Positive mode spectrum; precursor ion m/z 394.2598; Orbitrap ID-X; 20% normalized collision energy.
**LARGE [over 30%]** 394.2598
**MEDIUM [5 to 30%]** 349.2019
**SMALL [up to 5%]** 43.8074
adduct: [M+H]+
formula: C23H31N5O
smiles: c1ccc(C=C2CCN(c3cc(N4CC(O)CC4CN(C)C)ncn3)CC2)cc1
